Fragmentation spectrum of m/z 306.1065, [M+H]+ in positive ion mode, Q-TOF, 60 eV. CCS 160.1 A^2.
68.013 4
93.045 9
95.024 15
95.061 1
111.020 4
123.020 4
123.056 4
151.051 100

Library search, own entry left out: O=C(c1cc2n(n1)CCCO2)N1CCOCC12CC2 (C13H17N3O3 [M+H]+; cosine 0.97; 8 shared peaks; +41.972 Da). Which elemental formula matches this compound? C12H14F3N3O3. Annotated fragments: 95.024 C4H3N2O+, 93.045 C5H5N2+, 68.013 C3H2NO+. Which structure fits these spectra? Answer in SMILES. C1(OC)(C(F)(F)F)CN(C(=O)c2cc3n(n2)CCCO3)C1.
